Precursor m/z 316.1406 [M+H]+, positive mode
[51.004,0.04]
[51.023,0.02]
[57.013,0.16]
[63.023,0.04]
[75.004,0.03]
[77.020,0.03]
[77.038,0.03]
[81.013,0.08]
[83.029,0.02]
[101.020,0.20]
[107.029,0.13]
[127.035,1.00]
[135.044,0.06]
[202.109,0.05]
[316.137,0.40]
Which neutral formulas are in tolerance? C15H17N5O3 (+0.6 ppm), C10H20F3N5OS (-2.4 ppm), C9H18N9O2P (+3.9 ppm), C14H21NO7 (+4.8 ppm); 19 CHNOPSFCl formulas within 5 ppm. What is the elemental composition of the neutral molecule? C15H17N5O3. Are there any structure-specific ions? 135.044 = methylenedioxybenzyl or methoxybenzoyl; 77.038 = phenyl. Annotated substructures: tertiary amine; benzene ring; piperazine. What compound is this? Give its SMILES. O=c1nc(N2CCN(Cc3ccc4c(c3)OCO4)CC2)cn[nH]1. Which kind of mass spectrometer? Orbitrap ID-X, MSn scans merged into one pseudo-MS2. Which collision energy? stepped or merged NCE 20/40/45/60.
